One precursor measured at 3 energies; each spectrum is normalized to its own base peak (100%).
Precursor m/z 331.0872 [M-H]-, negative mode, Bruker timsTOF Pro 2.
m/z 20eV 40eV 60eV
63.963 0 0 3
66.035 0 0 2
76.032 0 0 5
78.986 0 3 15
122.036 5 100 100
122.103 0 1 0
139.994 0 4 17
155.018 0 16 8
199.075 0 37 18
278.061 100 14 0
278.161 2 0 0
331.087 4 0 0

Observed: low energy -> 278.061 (C12H12N3O3S-) base peak; high energy -> 122.036 (C5H4N3O-) base peak.
Formula	C15H16N4O3S
Smiles	Cc1cc(NC(=O)c2ccc(S(C)(=O)=O)cc2)n(CCC#N)n1
Name	N-[1-(2-cyanoethyl)-3-methyl-1H-pyrazol-5-yl]-4-methanesulfonylbenzamide
